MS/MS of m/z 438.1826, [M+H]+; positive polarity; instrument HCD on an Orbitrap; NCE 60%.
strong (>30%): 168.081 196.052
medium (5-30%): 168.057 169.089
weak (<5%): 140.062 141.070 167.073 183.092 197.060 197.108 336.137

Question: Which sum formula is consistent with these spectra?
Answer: C27H23N3O3
Question: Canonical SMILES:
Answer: CN(Cc1cccc(-c2ccncc2)c1)C(=O)Oc1ccc(-c2ccc(C(N)=O)cc2)cc1
